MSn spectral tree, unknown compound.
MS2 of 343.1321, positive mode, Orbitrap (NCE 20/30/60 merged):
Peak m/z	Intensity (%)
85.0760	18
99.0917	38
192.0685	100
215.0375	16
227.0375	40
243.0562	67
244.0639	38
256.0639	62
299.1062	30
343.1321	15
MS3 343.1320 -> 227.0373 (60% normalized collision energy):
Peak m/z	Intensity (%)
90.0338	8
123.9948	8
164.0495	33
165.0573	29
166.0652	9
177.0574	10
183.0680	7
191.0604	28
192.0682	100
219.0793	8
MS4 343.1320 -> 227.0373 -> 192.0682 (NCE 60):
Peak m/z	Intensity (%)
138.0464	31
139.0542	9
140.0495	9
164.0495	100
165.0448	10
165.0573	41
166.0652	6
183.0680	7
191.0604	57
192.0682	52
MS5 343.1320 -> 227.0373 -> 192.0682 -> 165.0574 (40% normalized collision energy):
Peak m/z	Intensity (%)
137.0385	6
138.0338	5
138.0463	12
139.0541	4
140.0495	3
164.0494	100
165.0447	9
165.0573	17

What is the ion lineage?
C18H20ClN4O+ -(C5H12N2O)-> C13H8ClN2+ -(Cl)-> C13H8N2+ -(CHN)-> C12H7N+
adduct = [M+H]+
formula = C18H19ClN4O
class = Dibenzodiazepines
smiles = c1cccc2c1C(N1CC[N+](C)([O-])CC1)=Nc1cc(Cl)ccc1N2
name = Clozapine N-oxide
